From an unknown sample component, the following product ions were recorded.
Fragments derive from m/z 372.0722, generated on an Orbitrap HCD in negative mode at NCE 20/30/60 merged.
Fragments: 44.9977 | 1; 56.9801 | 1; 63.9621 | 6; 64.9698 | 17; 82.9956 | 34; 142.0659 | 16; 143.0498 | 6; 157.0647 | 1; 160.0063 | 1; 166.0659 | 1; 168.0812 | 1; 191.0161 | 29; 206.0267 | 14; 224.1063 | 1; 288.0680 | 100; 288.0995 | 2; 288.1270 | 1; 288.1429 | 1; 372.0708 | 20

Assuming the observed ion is [M-H]-, M is 372.0722 + 1.0073 = 373.0795 Da.
Accurate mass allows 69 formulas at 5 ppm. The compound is C19H19NO3S2 (-3.1 ppm, 11 rings plus double bonds).
Fragment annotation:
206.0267 C10H8NO2S-, loss of C9H10OS
191.0161 C10H7O2S-, loss of C9H11NOS
82.9956 C4H3S-, loss of C15H15NO3S
64.9698 HO2S-, loss of C19H17NOS
63.9621 O2S-, loss of C19H18NOS
ID: O=S(=O)(NCC(O)(c1cccs1)C1CC1)c1cccc2ccccc12  FORMULA: C19H19NO3S2
